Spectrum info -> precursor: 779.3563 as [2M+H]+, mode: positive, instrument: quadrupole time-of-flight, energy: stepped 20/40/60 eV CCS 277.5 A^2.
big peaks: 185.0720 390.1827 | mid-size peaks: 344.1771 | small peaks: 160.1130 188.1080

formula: C23H23N3O3
smiles: Cc1ccccc1-n1cc(C(=O)N2CCC(C(=O)O)(c3ccccc3)CC2)cn1
name: 1-[1-(2-methylphenyl)-1H-pyrazole-4-carbonyl]-4-phenylpiperidine-4-carboxylic acid
